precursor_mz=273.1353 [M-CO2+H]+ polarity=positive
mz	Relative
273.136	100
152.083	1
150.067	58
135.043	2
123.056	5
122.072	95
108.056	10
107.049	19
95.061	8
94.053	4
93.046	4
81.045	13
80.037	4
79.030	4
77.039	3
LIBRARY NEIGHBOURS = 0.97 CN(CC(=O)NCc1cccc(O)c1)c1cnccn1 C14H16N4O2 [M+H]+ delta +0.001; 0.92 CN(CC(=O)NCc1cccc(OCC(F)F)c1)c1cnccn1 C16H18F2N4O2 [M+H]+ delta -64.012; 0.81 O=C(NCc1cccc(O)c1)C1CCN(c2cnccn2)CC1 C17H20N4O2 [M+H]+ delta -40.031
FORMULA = C15H16N4O4
FRAGMENTS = 150.067 C7H8N3O+, 122.072 C6H8N3+, 81.045 C4H5N2+
SMILES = CCc1nc(C2CCCN2C(=O)c2ccc(C(=O)O)nc2)no1
NAME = 5-[2-(5-ethyl-1,2,4-oxadiazol-3-yl)pyrrolidine-1-carbonyl]pyridine-2-carboxylic acid
INSTRUMENT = Bruker timsTOF Pro 2
COLLISION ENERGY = stepped 20/40/60 eV
